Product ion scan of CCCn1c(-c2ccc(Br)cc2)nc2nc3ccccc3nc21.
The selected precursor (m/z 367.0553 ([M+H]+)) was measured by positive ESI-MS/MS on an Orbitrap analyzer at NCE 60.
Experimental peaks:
```text
mz: 86.096, int: 4
mz: 117.045, int: 12
mz: 143.048, int: 25
mz: 144.056, int: 42
mz: 181.960, int: 8
mz: 219.079, int: 7
mz: 245.082, int: 11
mz: 246.090, int: 69
mz: 325.008, int: 100
```
